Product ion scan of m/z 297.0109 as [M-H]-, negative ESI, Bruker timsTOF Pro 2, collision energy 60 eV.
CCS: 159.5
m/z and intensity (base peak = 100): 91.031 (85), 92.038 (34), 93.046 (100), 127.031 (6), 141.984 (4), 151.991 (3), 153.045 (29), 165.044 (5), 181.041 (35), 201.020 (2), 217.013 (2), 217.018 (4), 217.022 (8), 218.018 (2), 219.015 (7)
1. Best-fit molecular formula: C12H11ClN2O3S
2. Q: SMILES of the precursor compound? COc1ccc(Cl)cc1S(=O)(=O)Nc1cccnc1
